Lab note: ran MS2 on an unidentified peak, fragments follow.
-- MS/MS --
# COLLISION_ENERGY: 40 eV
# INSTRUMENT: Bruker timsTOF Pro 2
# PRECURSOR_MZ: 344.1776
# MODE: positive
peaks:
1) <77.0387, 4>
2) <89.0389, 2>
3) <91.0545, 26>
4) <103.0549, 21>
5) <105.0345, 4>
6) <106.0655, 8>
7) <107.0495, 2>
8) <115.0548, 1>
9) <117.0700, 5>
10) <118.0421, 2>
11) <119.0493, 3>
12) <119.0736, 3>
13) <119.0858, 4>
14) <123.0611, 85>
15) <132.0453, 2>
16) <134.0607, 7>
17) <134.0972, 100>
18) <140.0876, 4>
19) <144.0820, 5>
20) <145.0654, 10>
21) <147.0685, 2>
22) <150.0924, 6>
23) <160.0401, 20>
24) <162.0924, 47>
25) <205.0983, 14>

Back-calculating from [M+H]+, 344.1776 - 1.0073 yields a neutral mass of 343.1703 Da.
formula_candidates=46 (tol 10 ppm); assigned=C19H22FN3O2; error=+2.1 ppm; rdbe=10
Consistent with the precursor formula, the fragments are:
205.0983 C11H13N2O2+, loss of C8H10FN
160.0401 C9H6NO2+, loss of C10H17FN2
145.0654 C10H9O+, loss of C9H14FN3O
140.0876 C8H11FN+, loss of C11H12N2O2
123.0611 C8H8F+, loss of C11H15N3O2
106.0655 C7H8N+, loss of C12H15FN2O2
91.0545 C7H7+, loss of C12H16FN3O2; benzyl/tropylium
We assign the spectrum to N-ethyl-4-[({[2-(3-fluorophenyl)ethyl]carbamoyl}amino)methyl]benzamide, formula C19H22FN3O2, SMILES c1(C(=O)NCC)ccc(CNC(=O)NCCc2cccc(F)c2)cc1.
